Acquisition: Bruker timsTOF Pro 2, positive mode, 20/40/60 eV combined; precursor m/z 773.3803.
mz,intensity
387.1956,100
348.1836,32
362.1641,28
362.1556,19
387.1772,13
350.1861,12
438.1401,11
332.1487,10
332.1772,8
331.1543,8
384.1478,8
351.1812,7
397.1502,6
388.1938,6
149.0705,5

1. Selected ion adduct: [2M+H]+
2. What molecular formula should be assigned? C22H22N6O
3. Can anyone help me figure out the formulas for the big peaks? 387.1956 C22H23N6O+, 348.1836 C20H22N5O+, 332.1487 C19H18N5O+, 331.1543 C20H19N4O+
4. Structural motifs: amide, tertiary amine, nitrile, benzene ring
5. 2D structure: N#Cc1ccc(CN2CCCN(C(=O)c3cccc(-n4ccnn4)c3)CC2)cc1
